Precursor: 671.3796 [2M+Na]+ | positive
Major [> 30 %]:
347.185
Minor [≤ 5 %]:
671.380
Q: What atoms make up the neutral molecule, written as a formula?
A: C19H24N4O
Q: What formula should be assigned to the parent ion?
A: C38H48N8NaO2+
Q: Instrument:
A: Bruker timsTOF Pro 2
Q: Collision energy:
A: 20 eV
Q: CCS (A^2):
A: 253.0
